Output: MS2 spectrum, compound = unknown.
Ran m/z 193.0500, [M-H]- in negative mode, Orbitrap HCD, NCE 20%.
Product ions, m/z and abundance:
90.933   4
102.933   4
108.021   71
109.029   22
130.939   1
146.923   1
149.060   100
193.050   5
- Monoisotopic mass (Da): 194.0579
- What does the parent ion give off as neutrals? CO2 (carbon dioxide) to 149.060
- What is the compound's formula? C10H10O4
- Candidate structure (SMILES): O1c2ccccc2OC(C(=O)O)C1C
